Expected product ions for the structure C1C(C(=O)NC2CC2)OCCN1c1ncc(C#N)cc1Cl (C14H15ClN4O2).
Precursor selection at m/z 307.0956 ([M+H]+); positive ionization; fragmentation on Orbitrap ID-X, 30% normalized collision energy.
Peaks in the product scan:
INTENSE [>30%] at m/z 222.0429 [C10H9ClN3O+].
MODERATE [5-30%] at m/z 194.0479 [C9H9ClN3+]	180.0322 [C8H7ClN3+].
FAINT [<5%] at m/z 58.0648 [C3H8N+]	307.0943 [C14H16ClN4O2+]	204.0322 [C10H7ClN3+]	166.0165 [C7H5ClN3+].
